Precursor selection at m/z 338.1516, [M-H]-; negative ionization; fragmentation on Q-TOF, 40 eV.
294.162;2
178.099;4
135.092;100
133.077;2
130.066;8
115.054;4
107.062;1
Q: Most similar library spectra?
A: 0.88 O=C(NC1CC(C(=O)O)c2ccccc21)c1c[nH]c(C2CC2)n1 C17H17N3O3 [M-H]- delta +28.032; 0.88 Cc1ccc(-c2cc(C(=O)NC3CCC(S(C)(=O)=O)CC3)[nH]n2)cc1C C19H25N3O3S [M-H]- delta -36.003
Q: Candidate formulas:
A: C19H21N3O3 (+1.7 ppm), C17H23F2N3S (+2.4 ppm), C10H26N7O2PS (-5.2 ppm), C14H30ClN3S2 (+5.6 ppm), C15H17N9O (+9.6 ppm); 43 CHNOPSFCl formulas within 10 ppm
Q: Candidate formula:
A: C19H21N3O3
Q: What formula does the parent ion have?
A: C19H20N3O3-
Q: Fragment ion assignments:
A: 178.099 C9H12N3O-, 135.092 C8H11N2-, 130.066 C9H8N-, 115.054 C9H7-
Q: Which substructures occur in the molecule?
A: carboxylic acid; amide; benzene ring; pyrimidine
Q: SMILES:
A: Cc1nc(C(C)C)ncc1C(=O)NC1CC(C(=O)O)c2ccccc21
